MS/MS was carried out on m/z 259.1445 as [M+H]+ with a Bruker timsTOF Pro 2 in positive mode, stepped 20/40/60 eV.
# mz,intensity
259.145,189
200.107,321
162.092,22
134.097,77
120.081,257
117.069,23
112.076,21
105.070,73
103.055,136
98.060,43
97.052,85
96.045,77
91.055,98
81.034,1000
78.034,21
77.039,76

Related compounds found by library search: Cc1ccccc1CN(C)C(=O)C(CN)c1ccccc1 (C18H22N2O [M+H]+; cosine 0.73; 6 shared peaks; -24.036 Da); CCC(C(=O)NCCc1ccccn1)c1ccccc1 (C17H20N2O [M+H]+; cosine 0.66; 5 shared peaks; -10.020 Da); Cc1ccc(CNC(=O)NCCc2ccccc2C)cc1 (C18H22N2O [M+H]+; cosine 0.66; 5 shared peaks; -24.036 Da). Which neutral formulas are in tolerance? C15H18N2O2 (+1.5 ppm), C10H21F3N2S (-2.1 ppm), C12H22ClF3 (+3.9 ppm), C10H19ClN6 (+4.8 ppm), C9H20F2N2O4 (-7.3 ppm); 13 CHNOPSFCl formulas within 10 ppm. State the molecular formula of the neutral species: C15H18N2O2. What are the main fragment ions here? 200.107 C13H14NO+, 120.081 C8H10N+, 103.055 C8H7+, 91.055 C7H7+, 81.034 C5H5O+. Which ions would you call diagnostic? 120.081 = phenylalanine immonium, 91.055 = benzyl/tropylium, 77.039 = phenyl. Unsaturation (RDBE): 8. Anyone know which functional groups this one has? amide, primary amine, benzene ring, furan. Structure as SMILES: CN(Cc1ccco1)C(=O)C(N)Cc1ccccc1.
